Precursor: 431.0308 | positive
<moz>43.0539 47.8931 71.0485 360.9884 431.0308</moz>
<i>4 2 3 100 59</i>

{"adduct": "[M+H]+", "neutral_mass": "430.0233", "formula": "C17H14Cl2F2N4OS", "name": "BMS-5", "smiles": "c1(-c2cc(C(F)F)nn2-c2c(Cl)cccc2Cl)cnc(NC(=O)C(C)C)s1", "instrument": "Orbitrap ID-X", "collision_energy": "20% (normalized)"}
